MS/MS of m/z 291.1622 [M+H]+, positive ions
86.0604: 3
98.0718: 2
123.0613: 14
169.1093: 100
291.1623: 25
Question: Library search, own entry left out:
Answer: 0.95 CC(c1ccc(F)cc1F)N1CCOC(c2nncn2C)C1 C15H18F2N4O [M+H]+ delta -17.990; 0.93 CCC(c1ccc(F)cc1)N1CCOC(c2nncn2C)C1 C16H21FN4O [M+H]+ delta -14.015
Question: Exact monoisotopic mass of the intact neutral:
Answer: 290.1543
Question: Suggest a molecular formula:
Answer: C15H19FN4O
Question: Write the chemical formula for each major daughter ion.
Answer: 169.1093 C7H13N4O+; 123.0613 C8H8F+
Question: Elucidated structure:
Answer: CC(c1ccccc1F)N1CCOC(c2nncn2C)C1
Question: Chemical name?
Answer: 4-[1-(2-fluorophenyl)ethyl]-2-(4-methyl-4H-1,2,4-triazol-3-yl)morpholine
Question: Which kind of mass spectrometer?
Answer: Bruker timsTOF Pro 2
Question: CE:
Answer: 20 eV
Question: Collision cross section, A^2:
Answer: 162.3
